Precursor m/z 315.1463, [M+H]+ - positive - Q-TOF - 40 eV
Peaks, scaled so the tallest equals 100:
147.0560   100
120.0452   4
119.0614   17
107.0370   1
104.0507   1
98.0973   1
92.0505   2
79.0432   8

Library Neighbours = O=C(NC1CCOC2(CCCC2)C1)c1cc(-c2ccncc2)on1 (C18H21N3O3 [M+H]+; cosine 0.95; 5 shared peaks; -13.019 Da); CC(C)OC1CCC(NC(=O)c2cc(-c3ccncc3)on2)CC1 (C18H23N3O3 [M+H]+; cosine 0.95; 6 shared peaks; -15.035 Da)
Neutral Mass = 314.1379
Candidate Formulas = C10H24Cl2N6O (+0.5 ppm), C15H23ClN2O3 (-2.2 ppm), C16H18N4O3 (+3.6 ppm), C14H20F2N4S (+4.3 ppm); 39 CHNOPSFCl formulas within 10 ppm
Formula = C16H18N4O3
Smiles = NC(=O)C1(NC(=O)c2cc(-c3ccncc3)on2)CCCCC1
